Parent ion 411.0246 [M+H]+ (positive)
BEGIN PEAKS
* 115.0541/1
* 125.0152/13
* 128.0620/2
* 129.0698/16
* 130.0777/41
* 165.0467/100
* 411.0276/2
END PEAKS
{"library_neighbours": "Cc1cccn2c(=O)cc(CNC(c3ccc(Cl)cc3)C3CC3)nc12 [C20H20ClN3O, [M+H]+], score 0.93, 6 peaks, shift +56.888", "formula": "C19H17Cl3N2S", "diagnostic_ions": "125.0152 = chlorobenzyl", "name": "Butoconazole", "smiles": "Clc1ccc(CCC(Cn2ccnc2)Sc2c(Cl)cccc2Cl)cc1", "instrument": "Orbitrap ID-X", "collision_energy": "stepped or merged NCE 15/20/60"}
